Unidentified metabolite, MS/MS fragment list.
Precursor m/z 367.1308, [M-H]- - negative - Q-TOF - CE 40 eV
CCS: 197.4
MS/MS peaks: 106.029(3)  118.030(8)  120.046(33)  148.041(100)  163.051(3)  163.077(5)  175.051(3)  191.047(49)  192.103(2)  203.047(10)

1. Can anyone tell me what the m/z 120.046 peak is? C7H6NO-
2. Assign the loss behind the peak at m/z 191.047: C11H12O2
3. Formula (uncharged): C20H20N2O5
4. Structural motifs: carboxylic acid; amide; lactam; benzene ring
5. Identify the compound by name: 2-[(3-methylphenyl)methyl]-3-[(3-oxo-3,4-dihydro-2H-1,4-benzoxazin-7-yl)formamido]propanoic acid
6. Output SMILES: Cc1cccc(CC(CNC(=O)c2ccc3c(c2)OCC(=O)N3)C(=O)O)c1
